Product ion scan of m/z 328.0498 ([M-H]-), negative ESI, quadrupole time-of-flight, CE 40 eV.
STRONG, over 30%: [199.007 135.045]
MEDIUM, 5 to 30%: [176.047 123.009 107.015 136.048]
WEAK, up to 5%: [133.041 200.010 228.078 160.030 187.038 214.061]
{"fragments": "199.007 C8H7O4S-; 135.045 C8H7O2-; 107.015 C6H3O2-", "formula": "C13H15NO7S", "smiles": "O=C(O)C1CC(O)CN1S(=O)(=O)c1ccc2c(c1)OCCO2", "name": "1-(2,3-dihydro-1,4-benzodioxine-6-sulfonyl)-4-hydroxypyrrolidine-2-carboxylic acid"}
